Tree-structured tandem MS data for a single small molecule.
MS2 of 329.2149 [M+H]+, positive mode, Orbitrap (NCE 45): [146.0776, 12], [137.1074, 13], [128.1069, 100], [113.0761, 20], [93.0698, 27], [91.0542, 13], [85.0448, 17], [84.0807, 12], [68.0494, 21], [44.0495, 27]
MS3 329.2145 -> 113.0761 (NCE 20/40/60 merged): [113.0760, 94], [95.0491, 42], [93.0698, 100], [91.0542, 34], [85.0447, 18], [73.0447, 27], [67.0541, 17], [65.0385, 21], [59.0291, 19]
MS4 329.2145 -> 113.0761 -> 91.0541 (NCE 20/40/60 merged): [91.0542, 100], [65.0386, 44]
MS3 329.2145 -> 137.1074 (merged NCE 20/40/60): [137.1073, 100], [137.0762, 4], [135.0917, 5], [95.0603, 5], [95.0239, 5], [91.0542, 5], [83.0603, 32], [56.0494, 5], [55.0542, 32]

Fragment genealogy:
C16H27F2N4O+ -(C9H17FN4O)-> C7H10F+ -(FH3)-> C7H7+
1. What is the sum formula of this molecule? C16H26F2N4O
2. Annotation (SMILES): COC1CCN(Cc2cn(CCC3CCCC3(F)F)nn2)CC1
